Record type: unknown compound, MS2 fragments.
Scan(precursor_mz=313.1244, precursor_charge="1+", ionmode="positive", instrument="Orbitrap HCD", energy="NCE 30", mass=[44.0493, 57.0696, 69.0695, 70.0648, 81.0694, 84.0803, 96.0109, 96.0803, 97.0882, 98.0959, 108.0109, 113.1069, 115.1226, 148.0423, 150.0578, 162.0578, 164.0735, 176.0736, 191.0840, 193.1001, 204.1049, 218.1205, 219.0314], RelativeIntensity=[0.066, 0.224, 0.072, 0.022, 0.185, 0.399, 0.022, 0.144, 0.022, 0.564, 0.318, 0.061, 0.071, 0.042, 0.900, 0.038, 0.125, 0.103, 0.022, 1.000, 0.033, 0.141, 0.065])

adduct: [M+H]+
formula: C11H24N2O4S2
smiles: CCCCS(=O)(=O)N1CCCCC1CNS(C)(=O)=O
